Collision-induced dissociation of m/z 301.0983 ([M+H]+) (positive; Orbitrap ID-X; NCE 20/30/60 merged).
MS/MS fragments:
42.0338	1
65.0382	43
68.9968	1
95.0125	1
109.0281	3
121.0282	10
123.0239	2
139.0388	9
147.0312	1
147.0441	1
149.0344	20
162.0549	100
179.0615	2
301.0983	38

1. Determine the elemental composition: C16H13FN2O3
2. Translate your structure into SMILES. CC(=NNC(=O)c1cccc(F)c1)c1ccc2c(c1)OCO2
